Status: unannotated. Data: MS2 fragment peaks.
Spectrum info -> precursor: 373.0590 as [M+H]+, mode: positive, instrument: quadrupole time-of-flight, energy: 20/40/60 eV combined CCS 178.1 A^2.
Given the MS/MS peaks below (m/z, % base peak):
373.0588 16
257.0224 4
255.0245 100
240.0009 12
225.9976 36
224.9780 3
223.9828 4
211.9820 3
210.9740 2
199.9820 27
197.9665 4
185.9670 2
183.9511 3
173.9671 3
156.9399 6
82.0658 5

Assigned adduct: [M+H]+. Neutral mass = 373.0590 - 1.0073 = 372.0517 Da.
The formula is C13H15BrF2N6 (+2.0 ppm, RDBE 8).
MS2 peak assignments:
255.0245 C9H12BrN4+, loss of C4H4F2N2
240.0009 C8H9BrN4+, loss of C5H7F2N2
225.9976 C8H9BrN3+, loss of C5H7F2N3
223.9828 C8H7BrN3+, loss of C5H9F2N3
211.9820 C7H7BrN3+, loss of C6H9F2N3
199.9820 C6H7BrN3+, loss of C7H9F2N3
197.9665 C6H5BrN3+, loss of C7H11F2N3
156.9399 C4H2BrN2+, loss of C9H14F2N4
82.0658 C5H8N+, loss of C8H8BrF2N5
Formula C13H15BrF2N6 - structure n1ccn(C(F)F)c1CN1CCN(c2ncc(Br)cn2)CC1.
